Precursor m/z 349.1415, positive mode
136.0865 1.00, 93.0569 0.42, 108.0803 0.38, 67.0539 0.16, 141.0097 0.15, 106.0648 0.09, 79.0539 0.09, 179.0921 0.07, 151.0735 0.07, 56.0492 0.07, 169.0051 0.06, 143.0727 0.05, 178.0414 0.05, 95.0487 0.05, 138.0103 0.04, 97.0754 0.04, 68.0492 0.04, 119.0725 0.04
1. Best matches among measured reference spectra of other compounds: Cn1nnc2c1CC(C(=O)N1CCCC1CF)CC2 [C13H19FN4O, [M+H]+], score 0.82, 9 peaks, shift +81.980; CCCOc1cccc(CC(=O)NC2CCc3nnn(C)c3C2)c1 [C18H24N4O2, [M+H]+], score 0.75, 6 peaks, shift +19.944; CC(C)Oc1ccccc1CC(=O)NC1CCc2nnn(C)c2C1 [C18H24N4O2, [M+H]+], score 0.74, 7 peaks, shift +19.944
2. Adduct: [M+H]+
3. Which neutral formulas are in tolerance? C17H20F4O3 (-1.8 ppm), C17H21ClN4O2 (-3.1 ppm), C10H26ClN4O5P (+3.7 ppm), C9H23Cl2FN8O (-3.9 ppm); 45 CHNOPSFCl formulas within 5 ppm
4. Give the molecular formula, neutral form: C17H21ClN4O2
5. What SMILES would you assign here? C1Cc2nnn(C)c2CC1NC(=O)Cc1cccc(Cl)c1OCC
6. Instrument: Orbitrap ID-X
7. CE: NCE 60
